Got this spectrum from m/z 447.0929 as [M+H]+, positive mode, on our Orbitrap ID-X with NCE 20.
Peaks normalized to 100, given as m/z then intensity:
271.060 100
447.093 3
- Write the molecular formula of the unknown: C21H18O11
- Which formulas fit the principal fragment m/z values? 271.060 C15H11O5+
- Which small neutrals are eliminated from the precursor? C6H8O6 (an anhydro-hexuronic acid) to 271.060
- Chemical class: Flavonoid glycosides
- Biosynthetic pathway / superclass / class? Shikimates and Phenylpropanoids / Flavonoids / Flavones
- Inferred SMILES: O=C(O)C1OC(Oc2cc(O)c3c(=O)cc(-c4ccc(O)cc4)oc3c2)C(O)C(O)C1O
- Best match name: apigenin-7-O-glucuronide
- Known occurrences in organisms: Tanacetum parthenium, Scutellaria baicalensis, Scutellaria albida, Salvia fruticosa and 59 more
